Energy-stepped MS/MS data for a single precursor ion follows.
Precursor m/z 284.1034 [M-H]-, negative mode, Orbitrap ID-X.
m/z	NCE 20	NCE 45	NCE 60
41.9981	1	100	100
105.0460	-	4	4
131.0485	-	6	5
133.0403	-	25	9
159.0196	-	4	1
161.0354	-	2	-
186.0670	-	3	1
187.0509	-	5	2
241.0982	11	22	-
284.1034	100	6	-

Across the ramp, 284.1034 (C15H14N3O3-) is the base peak at the low end and 41.9981 (CNO-) at the high end.
Fragments	133.0403 C7H5N2O-, 41.9981 CNO-
Formula	C15H15N3O3
Smiles	C1=CCC(C(=O)Nc2ccc(-c3noc(=O)[nH]3)cc2)CC1
